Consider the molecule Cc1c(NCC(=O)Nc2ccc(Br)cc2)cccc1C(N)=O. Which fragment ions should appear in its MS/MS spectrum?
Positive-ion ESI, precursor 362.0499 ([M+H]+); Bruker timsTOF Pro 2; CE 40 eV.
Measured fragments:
Abundant (> 30 %)	118.065, 120.081, 163.087
Less abundant (5–30 %)	91.054, 134.061, 145.077, 146.060
Low abundance (≤ 5 %)	93.071, 106.065
